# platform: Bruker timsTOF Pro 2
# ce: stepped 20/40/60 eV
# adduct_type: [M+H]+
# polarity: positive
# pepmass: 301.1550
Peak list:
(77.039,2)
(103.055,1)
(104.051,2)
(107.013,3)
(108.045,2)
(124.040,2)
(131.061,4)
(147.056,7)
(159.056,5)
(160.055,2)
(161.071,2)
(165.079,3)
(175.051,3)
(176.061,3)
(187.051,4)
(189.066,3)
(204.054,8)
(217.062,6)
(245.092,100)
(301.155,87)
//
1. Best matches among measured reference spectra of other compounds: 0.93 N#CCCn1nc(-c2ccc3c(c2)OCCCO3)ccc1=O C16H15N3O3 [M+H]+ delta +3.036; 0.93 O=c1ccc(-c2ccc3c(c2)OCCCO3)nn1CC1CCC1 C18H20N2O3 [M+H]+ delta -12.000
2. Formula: C17H20N2O3
3. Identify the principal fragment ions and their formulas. 245.092 C13H13N2O3+; 217.062 C11H9N2O3+; 204.054 C10H8N2O3+; 187.051 C10H7N2O2+; 175.051 C9H7N2O2+; 159.056 C9H7N2O+; 131.061 C8H7N2+
4. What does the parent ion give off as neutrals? C4H8 (butene) to 245.092
5. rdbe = 9
6. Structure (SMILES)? CC(C)Cn1nc(-c2ccc3c(c2)OCCCO3)ccc1=O
7. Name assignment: 6-(3,4-dihydro-2H-1,5-benzodioxepin-7-yl)-2-(2-methylpropyl)-2,3-dihydropyridazin-3-one
